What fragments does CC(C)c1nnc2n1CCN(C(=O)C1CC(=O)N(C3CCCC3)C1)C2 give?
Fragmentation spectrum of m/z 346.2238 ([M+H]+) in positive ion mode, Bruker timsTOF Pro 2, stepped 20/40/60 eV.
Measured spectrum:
BEGIN PEAKS
84.0444/4.9 C4H6NO+
98.0967/6.9 C6H12N+
124.0873/15.1 C6H10N3+
138.0557/3.1 C7H8NO2+
167.1296/33.5 C8H15N4+
221.1402/38.2 C11H17N4O+
249.1347/13.3 C12H17N4O2+
278.1614/10.8 C13H20N5O2+
346.2240/100.0 C18H28N5O2+
END PEAKS
Ion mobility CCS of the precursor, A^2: 184.6
